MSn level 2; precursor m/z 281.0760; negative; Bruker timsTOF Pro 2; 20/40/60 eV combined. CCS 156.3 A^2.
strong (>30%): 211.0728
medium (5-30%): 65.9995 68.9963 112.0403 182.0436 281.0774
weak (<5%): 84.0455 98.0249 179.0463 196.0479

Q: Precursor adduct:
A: [M-H]-
Q: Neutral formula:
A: C10H13F3N2O4
Q: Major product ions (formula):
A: 211.0728 C9H11N2O4-; 182.0436 C6H7F3NO2-; 112.0403 C5H6NO2-; 68.9963 CF3-
Q: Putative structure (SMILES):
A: CCC(NC(=O)c1cc(OC)no1)C(O)C(F)(F)F
